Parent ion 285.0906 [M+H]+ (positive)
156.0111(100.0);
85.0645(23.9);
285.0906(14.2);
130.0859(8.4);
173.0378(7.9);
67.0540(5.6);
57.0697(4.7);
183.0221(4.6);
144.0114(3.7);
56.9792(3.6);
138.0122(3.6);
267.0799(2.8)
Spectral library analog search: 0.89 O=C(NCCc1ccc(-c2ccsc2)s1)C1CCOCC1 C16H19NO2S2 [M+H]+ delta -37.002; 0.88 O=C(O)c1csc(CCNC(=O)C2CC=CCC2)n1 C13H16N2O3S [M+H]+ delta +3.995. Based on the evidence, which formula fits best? C12H16N2O4S. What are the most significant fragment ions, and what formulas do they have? 173.0378 C6H9N2O2S+, 156.0111 C6H6NO2S+, 130.0859 C6H12NO2+, 85.0645 C5H9O+, 67.0540 C5H7+. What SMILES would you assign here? O=C(O)c1csc(CCNC(=O)C2CCCCO2)n1. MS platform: Orbitrap ID-X. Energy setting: NCE 20/30/60 merged.
